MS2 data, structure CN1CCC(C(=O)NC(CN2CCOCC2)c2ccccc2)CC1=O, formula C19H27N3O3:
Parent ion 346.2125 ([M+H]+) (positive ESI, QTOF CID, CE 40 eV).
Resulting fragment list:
91.055 (6) | 103.055 (16) | 105.070 (14) | 112.076 (25) | 120.081 (34) | 121.065 (23) | 122.060 (6) | 139.087 (92) | 140.071 (65) | 190.123 (100)
228.102 (5) | 259.144 (15)
